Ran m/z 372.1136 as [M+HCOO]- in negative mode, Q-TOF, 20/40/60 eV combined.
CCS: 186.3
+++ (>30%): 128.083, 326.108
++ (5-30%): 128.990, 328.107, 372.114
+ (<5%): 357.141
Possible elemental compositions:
C15H19ClFN3O2 (+1.3 ppm), C13H24ClFNO3P (-3.8 ppm), C11H15ClFN9 (+9.5 ppm); 46 CHNOPSFCl formulas within 10 ppm
Provide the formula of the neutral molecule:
C15H19ClFN3O2
Fragment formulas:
326.108 C15H18ClFN3O2-, 128.990 C6H3ClF-, 128.083 C5H10N3O-
Resolved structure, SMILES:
C(=O)(NC1CCNC1)NC1CCOC1c1ccc(Cl)c(F)c1
